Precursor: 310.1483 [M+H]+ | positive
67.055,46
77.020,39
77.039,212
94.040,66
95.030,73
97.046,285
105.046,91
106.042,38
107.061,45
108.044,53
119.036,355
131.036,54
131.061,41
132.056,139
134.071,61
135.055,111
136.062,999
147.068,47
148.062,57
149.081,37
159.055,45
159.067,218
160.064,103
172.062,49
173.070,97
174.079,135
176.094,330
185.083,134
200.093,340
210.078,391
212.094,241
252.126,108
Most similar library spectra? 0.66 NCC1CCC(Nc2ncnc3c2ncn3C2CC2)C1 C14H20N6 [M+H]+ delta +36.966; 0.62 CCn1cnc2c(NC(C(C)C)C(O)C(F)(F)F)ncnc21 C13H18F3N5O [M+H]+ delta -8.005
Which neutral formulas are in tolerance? C16H21ClFN3 (+0.7 ppm), C9H23N7OS2 (+1.5 ppm), C14H17F2N5O (+2.9 ppm), C14H20FN5S (-4.3 ppm), C13H21F2NO5 (+7.3 ppm); 24 CHNOPSFCl formulas within 10 ppm
Formula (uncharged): C14H17F2N5O
Determine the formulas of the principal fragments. 210.078 C11H8N5+; 136.062 C5H6N5+; 119.036 C5H3N4+
Which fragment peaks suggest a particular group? 136.062 = protonated adenine
Translate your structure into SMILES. OC1C(Nc2ncnc3c2ncn3C2CC2)CCCC1(F)F
Which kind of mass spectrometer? Bruker timsTOF Pro 2
Energy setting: 60 eV
Collision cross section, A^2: 169.6
